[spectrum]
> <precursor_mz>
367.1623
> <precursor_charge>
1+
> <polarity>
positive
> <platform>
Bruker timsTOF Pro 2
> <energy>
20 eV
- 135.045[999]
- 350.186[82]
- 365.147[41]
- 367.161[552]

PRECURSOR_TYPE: [M+Na]+
Monoisotopic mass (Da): 344.1736
Candidate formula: C19H24N2O4
Precursor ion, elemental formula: C19H24N2NaO4+
Which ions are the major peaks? 135.045 C8H7O2+
Output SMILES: O=C1CCN(C(=O)C2(c3ccc4c(c3)OCO4)CCCCC2)CCN1
